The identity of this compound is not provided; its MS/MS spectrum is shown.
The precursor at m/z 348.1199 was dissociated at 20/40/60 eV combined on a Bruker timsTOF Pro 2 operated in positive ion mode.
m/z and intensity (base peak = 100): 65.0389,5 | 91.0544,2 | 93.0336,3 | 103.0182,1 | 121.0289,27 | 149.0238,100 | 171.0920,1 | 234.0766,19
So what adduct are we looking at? [M+H]+. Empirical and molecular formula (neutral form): C16H17N3O6. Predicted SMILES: COCc1nc(C2COCCN2C(=O)c2cccc(C(=O)O)c2)no1.
